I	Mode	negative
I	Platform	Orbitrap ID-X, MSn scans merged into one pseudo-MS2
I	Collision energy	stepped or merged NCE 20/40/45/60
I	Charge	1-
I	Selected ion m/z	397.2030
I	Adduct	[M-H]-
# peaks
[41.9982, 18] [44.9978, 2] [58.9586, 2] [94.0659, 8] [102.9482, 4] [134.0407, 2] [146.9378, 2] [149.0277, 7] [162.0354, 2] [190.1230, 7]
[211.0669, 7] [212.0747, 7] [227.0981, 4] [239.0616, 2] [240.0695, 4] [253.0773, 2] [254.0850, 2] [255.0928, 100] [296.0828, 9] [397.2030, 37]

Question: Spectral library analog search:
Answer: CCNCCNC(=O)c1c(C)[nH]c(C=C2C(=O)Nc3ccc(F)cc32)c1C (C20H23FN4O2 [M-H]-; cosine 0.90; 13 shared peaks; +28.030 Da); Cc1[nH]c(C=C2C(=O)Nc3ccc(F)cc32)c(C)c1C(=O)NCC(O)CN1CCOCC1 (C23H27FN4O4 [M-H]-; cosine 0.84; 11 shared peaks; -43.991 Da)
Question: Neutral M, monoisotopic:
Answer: 398.2118
Question: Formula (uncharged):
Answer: C22H27FN4O2
Question: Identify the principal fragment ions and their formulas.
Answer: 211.0669 C13H8FN2-, 94.0659 C6H8N-, 41.9982 CNO-
Question: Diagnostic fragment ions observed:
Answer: 41.9982 = cyanate
Question: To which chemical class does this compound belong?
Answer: Indoles and derivatives / Indolines
Question: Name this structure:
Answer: Sunitinib
Question: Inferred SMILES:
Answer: CCN(CC)CCNC(=O)c1c(C)[nH]c(C=C2C(=O)Nc3ccc(F)cc32)c1C
